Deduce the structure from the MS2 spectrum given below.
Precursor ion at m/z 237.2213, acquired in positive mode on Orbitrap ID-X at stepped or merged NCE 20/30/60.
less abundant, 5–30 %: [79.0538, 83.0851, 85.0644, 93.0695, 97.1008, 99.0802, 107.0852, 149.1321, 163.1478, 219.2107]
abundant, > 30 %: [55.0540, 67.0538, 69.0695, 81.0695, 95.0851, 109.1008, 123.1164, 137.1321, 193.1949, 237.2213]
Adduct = [M+H-H2O]+
Formula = C16H30O2
Name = Ambroxdiol
Smiles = CC1(C)CCCC2(C)C1CCC(C)(O)C2CCO
